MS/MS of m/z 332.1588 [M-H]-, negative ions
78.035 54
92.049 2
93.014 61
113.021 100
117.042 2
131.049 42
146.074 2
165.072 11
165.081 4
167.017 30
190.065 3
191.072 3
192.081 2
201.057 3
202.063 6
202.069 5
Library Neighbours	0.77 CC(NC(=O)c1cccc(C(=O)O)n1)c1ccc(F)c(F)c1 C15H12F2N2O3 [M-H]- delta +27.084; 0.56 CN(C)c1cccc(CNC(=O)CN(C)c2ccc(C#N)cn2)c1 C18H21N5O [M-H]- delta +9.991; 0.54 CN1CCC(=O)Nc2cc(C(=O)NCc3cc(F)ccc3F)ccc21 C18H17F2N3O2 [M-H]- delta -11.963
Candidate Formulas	C18H21F2N3O (+2.4 ppm), C11H18F3N9 (+7.1 ppm), C11H26F2N3O4P (+9.5 ppm); 32 CHNOPSFCl formulas within 10 ppm
Formula	C18H21F2N3O
Smiles	CC(C)C(NC(=O)N(C)Cc1ccncc1)c1ccc(F)cc1F
Instrument	Bruker timsTOF Pro 2
Collision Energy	40 eV
Ccs	179.0
